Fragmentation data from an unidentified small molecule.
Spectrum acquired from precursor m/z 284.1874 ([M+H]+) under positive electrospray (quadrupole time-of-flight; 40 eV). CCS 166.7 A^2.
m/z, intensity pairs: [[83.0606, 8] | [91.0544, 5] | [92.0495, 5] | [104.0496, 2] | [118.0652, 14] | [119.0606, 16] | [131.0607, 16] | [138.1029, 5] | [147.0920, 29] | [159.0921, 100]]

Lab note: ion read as [M+H]+, so M = 284.1874 - 1.0073 = 283.1801 Da.
For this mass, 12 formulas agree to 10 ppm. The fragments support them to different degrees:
C16H21N5 +1.5 ppm, 100%
C13H22FN5O -2.5 ppm, 42%
C15H26ClN3 -5.0 ppm, 12%
C9H26N5O3P +9.9 ppm, 50%
The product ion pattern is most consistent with C16H21N5 (mass error +1.5 ppm, RDBE 9).
Peak-by-peak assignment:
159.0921 C10H11N2+, loss of C6H11N3
147.0920 C9H11N2+, loss of C7H11N3
131.0607 C8H7N2+, loss of C8H15N3
119.0606 C7H7N2+, loss of C9H15N3
83.0606 C4H7N2+, loss of C12H15N3
Substructure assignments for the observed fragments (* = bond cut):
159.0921 *Cc1nc2ccccc2n1CC
147.0920 *c1nc2ccccc2n1CC
119.0606 *c1nc2ccccc2n1*
83.0606 *n1cc(C)cn1
Match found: C16H21N5 / CCn1c(CNCCn2cc(C)cn2)nc2ccccc21
